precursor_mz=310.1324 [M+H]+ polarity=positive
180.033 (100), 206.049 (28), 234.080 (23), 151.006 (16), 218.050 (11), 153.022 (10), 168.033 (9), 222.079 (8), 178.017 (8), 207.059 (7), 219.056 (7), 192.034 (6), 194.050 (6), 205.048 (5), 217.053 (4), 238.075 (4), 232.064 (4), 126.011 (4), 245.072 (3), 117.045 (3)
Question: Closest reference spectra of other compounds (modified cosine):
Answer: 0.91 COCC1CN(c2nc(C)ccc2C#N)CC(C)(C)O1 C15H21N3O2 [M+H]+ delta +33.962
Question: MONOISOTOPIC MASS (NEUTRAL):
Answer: 309.1244
Question: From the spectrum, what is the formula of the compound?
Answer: C15H20ClN3O2
Question: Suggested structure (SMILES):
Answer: COCC1CN(c2ncc(Cl)c(C)c2C#N)CC(C)(C)O1
Question: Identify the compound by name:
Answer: 5-chloro-2-[6-(methoxymethyl)-2,2-dimethylmorpholin-4-yl]-4-methylpyridine-3-carbonitrile
Question: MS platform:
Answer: Bruker timsTOF Pro 2
Question: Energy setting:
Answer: 40 eV
Question: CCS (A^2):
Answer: 169.1
